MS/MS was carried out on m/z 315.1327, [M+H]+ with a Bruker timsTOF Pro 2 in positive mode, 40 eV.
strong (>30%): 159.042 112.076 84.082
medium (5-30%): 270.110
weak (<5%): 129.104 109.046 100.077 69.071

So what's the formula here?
C15H17F3N2O2
Functional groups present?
amide, benzene ring, piperidine, trifluoromethyl
Structure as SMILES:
NC(=O)C1CCCN(C(=O)Cc2cccc(C(F)(F)F)c2)C1
Compound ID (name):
1-{2-[3-(trifluoromethyl)phenyl]acetyl}piperidine-3-carboxamide
